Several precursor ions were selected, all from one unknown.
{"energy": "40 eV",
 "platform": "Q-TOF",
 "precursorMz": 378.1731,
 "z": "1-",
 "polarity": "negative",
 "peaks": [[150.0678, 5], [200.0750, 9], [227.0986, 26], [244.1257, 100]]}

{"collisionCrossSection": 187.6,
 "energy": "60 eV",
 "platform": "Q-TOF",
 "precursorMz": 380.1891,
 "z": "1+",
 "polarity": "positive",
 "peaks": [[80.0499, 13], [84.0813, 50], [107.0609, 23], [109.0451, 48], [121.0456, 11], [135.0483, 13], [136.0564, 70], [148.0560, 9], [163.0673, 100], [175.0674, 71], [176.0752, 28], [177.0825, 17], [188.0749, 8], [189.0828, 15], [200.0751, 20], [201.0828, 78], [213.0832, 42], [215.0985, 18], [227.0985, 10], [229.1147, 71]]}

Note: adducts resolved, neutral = 379.1804 from 378.1731 as [M-H]-, 379.1818 from 380.1891 as [M+H]+.
Composition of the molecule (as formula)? C21H22FN5O
Main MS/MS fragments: from the [M-H]- precursor, 244.1257 C14H15FN3-; 227.0986 C14H12FN2-; 200.0750 C12H9FN2-; 150.0678 C7H8N3O-
Connectivity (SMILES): O=C(CCc1cncnc1)N1CCCCC1c1ncc(-c2cccc(F)c2)[nH]1
Substance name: 1-{2-[4-(3-fluorophenyl)-1H-imidazol-2-yl]piperidin-1-yl}-3-(pyrimidin-5-yl)propan-1-one
